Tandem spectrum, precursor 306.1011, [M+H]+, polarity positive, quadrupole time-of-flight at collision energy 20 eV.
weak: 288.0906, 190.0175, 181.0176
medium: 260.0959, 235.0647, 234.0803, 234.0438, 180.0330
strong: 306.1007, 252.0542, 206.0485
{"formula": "C15H16ClN3O2", "name": "N-(6-chloro-1,8-naphthyridin-2-yl)-2-(cyclopropylmethoxy)propanamide", "smiles": "CC(OCC1CC1)C(=O)Nc1ccc2cc(Cl)cnc2n1"}
